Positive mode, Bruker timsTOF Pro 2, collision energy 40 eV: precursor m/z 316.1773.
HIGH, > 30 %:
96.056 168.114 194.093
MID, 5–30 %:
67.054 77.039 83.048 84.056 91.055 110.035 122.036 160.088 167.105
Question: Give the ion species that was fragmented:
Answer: [M+H]+
Question: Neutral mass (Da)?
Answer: 315.1695
Question: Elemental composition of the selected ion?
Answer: C16H22N5O2+
Question: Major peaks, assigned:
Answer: 194.093 C9H12N3O2+; 168.114 C8H14N3O+; 122.036 C5H4N3O+; 110.035 C4H4N3O+; 96.056 C4H6N3+; 91.055 C7H7+; 84.056 C3H6N3+; 77.039 C6H5+
Question: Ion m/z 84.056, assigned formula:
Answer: C3H6N3+
Question: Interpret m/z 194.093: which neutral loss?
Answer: C7H10N2
Question: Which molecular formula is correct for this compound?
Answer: C16H21N5O2
Question: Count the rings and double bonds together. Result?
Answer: 9
Question: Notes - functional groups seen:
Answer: amide; pyrazole; alkyne
Question: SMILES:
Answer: C#CCCC1(CCC(=O)Nc2ccnn2CC2CCOC2)N=N1
Question: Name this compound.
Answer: 3-[3-(but-3-yn-1-yl)-3H-diazirin-3-yl]-N-{1-[(oxolan-3-yl)methyl]-1H-pyrazol-5-yl}propanamide
